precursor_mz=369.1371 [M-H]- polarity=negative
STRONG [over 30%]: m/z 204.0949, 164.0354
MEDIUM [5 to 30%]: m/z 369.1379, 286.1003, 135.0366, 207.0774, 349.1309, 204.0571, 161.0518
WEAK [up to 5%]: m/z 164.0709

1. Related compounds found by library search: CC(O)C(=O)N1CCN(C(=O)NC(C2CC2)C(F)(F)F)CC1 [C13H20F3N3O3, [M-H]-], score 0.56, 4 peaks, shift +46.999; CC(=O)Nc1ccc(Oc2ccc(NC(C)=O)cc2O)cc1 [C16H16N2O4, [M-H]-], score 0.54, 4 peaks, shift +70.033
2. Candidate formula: C19H19FN4O3
3. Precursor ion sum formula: C19H18FN4O3-
4. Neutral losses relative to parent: FH (hydrogen fluoride) to 349.1309
5. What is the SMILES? Cc1occc1C(=O)NCC(=O)N1CCN(c2cccc(F)c2C#N)CC1
6. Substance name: N-{2-[4-(2-cyano-3-fluorophenyl)piperazin-1-yl]-2-oxoethyl}-2-methylfuran-3-carboxamide
7. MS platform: Bruker timsTOF Pro 2
8. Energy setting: 20 eV
9. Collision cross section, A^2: 183.9
